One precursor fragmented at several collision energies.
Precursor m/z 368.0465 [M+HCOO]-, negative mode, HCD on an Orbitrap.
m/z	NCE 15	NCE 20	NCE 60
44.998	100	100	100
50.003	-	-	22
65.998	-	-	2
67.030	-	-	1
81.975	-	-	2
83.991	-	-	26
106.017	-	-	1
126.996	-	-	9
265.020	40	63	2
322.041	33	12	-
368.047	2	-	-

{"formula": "C14H14ClN3O2S", "smiles": "CNC(=O)c1nc(C(=O)NCCc2ccc(Cl)cc2)cs1", "name": "N4-[2-(4-CHLOROPHENYL)ETHYL]-N2-METHYL-1,3-THIAZOLE-2,4-DICARBOXAMIDE"}
